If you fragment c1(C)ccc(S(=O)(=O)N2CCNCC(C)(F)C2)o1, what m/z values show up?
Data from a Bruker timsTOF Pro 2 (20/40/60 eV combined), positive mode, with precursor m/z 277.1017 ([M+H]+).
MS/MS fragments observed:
68.0493 (10, C4H6N+), 70.0652 (12, C4H8N+), 81.0335 (9, C5H5O+), 82.0650 (18, C5H8N+), 84.0808 (12, C5H10N+), 94.0653 (9, C6H8N+), 95.0530 (17), 96.0684 (9, C5H8N2+), 97.0286 (21), 97.0767 (13, C5H9N2+), 111.0920 (26, C6H11N2+), 112.0994 (11, C6H12N2+), 144.9958 (14, C5H5O3S+), 163.0540 (8, C5H11N2O2S+), 175.0541 (100, C6H11N2O2S+), 195.0602 (53, C6H12FN2O2S+), 213.1397 (7), 257.0961 (65, C11H17N2O3S+), 277.1020 (31, C11H18FN2O3S+)
